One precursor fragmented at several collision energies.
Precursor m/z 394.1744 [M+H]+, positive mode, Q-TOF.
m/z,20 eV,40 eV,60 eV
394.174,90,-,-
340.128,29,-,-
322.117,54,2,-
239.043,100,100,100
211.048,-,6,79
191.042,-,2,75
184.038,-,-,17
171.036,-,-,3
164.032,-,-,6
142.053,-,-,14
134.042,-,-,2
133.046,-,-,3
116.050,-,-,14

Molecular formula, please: C20H22F3N3O2
Enter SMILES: O=C(c1ccc(-n2ccc(C(F)(F)F)n2)cc1)N1CCC(OC2CCC2)CC1
